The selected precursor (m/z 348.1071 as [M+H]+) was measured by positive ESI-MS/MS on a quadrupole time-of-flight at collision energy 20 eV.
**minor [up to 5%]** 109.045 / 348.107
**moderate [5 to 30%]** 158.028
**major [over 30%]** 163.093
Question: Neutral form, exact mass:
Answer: 347.0991
Question: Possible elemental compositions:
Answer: C18H18FNO3S (+2.0 ppm), C15H16F3NO5 (+5.1 ppm), C10H17ClF3N5O3 (+7.6 ppm); 83 CHNOPSFCl formulas within 10 ppm
Question: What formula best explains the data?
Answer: C18H18FNO3S
Question: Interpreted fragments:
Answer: 163.093 C11H12F+; 109.045 C7H6F+
Question: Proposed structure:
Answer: COC(=O)c1csc(NC(=O)C2(c3ccc(F)cc3)CCCC2)c1
